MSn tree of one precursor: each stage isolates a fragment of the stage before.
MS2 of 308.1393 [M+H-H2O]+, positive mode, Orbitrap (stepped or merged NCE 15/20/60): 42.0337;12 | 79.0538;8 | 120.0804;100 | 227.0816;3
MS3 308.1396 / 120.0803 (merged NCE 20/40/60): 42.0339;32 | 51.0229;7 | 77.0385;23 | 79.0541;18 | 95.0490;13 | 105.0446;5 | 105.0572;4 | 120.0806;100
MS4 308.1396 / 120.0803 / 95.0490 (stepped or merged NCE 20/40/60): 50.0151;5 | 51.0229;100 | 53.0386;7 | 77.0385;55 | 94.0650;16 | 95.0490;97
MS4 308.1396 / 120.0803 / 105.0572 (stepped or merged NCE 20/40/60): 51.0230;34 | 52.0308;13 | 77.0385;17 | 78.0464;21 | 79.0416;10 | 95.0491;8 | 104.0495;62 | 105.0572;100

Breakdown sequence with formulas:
C18H18N3O2+, minus C10H8N2O2 gives C8H10N+, minus CH3 gives C7H7N+
Q: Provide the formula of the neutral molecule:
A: C18H19N3O3
Q: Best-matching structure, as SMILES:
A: Cn1cccc1C(O)CCNC(=O)c1cc(-c2ccccc2)on1
